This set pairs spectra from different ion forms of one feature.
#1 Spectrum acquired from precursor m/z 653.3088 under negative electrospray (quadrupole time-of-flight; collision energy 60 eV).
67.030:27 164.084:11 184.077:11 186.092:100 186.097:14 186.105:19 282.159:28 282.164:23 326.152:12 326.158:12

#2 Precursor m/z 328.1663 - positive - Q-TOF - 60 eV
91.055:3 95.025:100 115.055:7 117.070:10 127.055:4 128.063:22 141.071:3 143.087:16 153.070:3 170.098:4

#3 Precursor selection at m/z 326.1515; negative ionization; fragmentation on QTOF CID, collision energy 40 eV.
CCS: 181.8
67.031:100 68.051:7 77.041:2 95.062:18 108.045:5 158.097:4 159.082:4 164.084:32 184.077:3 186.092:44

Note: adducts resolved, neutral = 327.1580 from 653.3088 as [2M-H]-; 327.1590 from 328.1663 as [M+H]+; 327.1588 from 326.1515 as [M-H]-.
Q: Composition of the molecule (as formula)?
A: C18H21N3O3
Q: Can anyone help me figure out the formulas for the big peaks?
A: from the [2M-H]- precursor, 326.152 C18H20N3O3-; 282.164 C17H20N3O-; 186.105 C11H12N3-; 186.092 C12H12NO-; 67.030 C3H3N2-
Q: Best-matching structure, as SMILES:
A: CCn1nccc1C(=O)N1CCC(c2ccccc2C(=O)O)CC1
